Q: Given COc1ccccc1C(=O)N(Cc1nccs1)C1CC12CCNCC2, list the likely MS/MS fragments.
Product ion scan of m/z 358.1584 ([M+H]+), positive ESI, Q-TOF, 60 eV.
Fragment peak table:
77.0395	50	C6H5+
79.0549	6	C6H7+
92.0262	15
105.0339	4	C7H5O+
120.0210	4
135.0446	100	C8H7O2+
Ion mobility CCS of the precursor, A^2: 181.1
